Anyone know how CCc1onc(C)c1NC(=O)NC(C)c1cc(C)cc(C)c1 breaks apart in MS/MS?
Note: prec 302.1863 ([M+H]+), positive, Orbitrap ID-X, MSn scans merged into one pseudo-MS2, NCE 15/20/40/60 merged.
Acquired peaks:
{58.0650, 14}
{86.0599, 38}
{91.0541, 30} [C7H7+]
{95.0490, 12} [C6H7O+]
{105.0697, 31} [C8H9+]
{110.0600, 15} [C6H8NO+]
{115.0541, 14} [C9H7+]
{117.0697, 14} [C9H9+]
{127.0864, 15} [C6H11N2O+]
{131.0853, 14} [C10H11+]
{133.1010, 100} [C10H13+]
{170.0923, 26} [C7H12N3O2+]
{302.1865, 8} [C17H24N3O2+]
